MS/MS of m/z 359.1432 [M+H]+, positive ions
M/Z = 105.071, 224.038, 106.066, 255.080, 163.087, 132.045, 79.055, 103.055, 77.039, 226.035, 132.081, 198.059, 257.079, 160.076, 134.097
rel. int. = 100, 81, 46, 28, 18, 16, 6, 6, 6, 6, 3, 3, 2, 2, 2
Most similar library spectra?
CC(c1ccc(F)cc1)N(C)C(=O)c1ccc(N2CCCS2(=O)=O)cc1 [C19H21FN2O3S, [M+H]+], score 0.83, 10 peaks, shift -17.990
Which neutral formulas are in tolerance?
C11H21ClF6N4 (+0.1 ppm), C19H22N2O3S (+2.3 ppm), C17H27O4PS (-2.4 ppm); 90 CHNOPSFCl formulas within 10 ppm
Assigned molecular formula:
C19H22N2O3S
What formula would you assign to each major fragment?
224.038 C10H10NO3S+; 163.087 C9H11N2O+; 132.045 C8H6NO+; 106.066 C7H8N+; 105.071 C8H9+; 103.055 C8H7+; 79.055 C6H7+; 77.039 C6H5+
Anyone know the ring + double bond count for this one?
10
Suggested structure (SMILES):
CC(c1ccccc1)N(C)C(=O)c1ccc(N2CCCS2(=O)=O)cc1
Which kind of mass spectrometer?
Bruker timsTOF Pro 2
Collision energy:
40 eV
Collision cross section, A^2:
189.7
